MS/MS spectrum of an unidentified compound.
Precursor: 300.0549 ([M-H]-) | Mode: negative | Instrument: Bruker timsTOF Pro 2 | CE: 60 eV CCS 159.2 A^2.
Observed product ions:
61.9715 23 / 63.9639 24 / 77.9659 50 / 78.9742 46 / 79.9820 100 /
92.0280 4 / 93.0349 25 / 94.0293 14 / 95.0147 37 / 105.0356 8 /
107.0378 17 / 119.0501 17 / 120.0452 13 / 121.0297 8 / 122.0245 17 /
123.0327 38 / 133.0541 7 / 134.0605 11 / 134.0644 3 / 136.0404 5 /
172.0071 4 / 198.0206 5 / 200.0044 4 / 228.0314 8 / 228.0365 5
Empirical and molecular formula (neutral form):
C12H15NO6S
Molecular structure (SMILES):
O=C(O)CCNS(=O)(=O)c1ccc2c(c1)OCCCO2
